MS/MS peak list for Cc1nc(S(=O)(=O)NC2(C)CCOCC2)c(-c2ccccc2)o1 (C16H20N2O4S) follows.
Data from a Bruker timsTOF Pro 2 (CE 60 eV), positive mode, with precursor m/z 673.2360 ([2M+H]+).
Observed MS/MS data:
tall, > 30 %: m/z 105.0338 158.0602 [C10H8NO+] 222.0230 [C10H8NO3S+] 239.0487 [C10H11N2O3S+]
medium, 5–30 %: m/z 240.0322 [C10H10NO4S+]
short, ≤ 5 %: m/z 152.0163
CCS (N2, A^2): 247.0
